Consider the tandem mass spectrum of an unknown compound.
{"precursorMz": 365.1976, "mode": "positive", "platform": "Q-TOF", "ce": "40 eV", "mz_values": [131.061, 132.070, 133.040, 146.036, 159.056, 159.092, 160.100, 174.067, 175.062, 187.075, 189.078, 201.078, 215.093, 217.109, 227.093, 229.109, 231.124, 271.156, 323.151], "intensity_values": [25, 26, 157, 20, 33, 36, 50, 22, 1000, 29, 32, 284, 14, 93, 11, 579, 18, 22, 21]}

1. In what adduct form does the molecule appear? [M+H]+
2. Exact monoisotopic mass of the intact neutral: 364.1899
3. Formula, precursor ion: C21H25N4O2+
4. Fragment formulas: 229.109 C12H13N4O+; 217.109 C11H13N4O+; 201.078 C10H9N4O+; 175.062 C8H7N4O+; 160.100 C10H12N2+
5. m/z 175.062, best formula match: C8H7N4O+
6. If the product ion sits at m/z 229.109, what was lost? C9H12O
7. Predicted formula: C21H24N4O2
8. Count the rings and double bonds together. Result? 12
9. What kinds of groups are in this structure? benzene ring, pyridine, piperidine
10. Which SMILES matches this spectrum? CC(C)c1noc(-c2ccnc(N3CCC(Oc4ccccc4)CC3)c2)n1
11. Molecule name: 2-(4-phenoxypiperidin-1-yl)-4-[3-(propan-2-yl)-1,2,4-oxadiazol-5-yl]pyridine
